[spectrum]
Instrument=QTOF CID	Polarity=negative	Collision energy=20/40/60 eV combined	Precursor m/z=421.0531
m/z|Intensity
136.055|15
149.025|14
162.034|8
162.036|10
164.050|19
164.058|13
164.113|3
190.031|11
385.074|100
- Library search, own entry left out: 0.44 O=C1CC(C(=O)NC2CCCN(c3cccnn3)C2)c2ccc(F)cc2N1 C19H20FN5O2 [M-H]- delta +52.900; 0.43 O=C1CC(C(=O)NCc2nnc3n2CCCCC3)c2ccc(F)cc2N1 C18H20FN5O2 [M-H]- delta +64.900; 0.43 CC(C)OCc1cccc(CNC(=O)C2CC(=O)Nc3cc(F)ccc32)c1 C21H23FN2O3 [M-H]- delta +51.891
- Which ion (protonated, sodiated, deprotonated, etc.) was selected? [M+Cl]-
- Formula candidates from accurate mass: C20H16ClFN2O3 (+0.9 ppm), C13H22Cl2FN4O2P (-1.2 ppm), C29H10N2 (-1.8 ppm); 190 CHNOPSFCl formulas within 10 ppm
- Formula: C20H16ClFN2O3
- Compound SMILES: CC(NC(=O)C1CC(=O)Nc2cc(F)ccc21)c1cc2cc(Cl)ccc2o1
- Which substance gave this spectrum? N-[1-(5-chloro-1-benzofuran-2-yl)ethyl]-7-fluoro-2-oxo-1,2,3,4-tetrahydroquinoline-4-carboxamide
